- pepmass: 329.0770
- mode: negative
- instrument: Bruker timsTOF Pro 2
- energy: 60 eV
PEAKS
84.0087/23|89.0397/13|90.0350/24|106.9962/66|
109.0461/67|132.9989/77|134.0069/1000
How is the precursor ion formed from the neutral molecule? [M-H]-. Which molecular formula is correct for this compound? C17H15FN2O2S. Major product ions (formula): 134.0069 C7H4NS-; 132.9989 C7H3NS-; 109.0461 C7H6F-. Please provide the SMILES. O=C(NC(CO)Cc1cccc(F)c1)c1snc2ccccc12.
